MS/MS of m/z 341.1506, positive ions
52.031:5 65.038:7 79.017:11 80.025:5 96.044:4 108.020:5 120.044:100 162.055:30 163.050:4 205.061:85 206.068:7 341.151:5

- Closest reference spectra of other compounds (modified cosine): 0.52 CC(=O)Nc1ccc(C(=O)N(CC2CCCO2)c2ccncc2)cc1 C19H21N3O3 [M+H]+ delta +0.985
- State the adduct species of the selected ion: [M+H]+
- Neutral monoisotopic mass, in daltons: 340.1423
- Which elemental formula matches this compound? C19H20N2O4
- What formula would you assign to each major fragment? 206.068 C10H10N2O3+, 205.061 C10H9N2O3+, 79.017 C5H3O+
- 2D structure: CCCc1ccc(OCc2ccc(C(=O)Nc3cc(C)on3)o2)cc1
- Instrument: Orbitrap ID-X
- CE: stepped or merged NCE 15/20/60
